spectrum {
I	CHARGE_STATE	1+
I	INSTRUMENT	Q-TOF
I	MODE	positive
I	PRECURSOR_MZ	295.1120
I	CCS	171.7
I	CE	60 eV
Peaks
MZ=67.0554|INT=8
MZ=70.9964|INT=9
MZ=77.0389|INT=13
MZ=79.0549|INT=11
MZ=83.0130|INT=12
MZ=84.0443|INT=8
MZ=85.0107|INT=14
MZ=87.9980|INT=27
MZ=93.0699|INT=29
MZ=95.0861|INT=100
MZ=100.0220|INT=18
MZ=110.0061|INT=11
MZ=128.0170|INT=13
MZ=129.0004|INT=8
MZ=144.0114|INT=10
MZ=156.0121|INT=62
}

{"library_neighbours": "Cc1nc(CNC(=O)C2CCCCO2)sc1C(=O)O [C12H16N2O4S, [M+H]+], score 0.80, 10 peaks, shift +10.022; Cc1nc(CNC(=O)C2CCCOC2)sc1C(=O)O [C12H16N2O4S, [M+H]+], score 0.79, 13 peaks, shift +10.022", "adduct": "[M+H]+", "formula": "C14H18N2O3S", "fragments": "156.0121 C6H6NO2S+; 128.0170 C5H6NOS+; 110.0061 C5H4NS+; 100.0220 C4H6NS+; 95.0861 C7H11+; 93.0699 C7H9+; 79.0549 C6H7+; 77.0389 C6H5+", "smiles": "Cc1nc(CNC(=O)CC2=CCCCC2)sc1C(=O)O"}
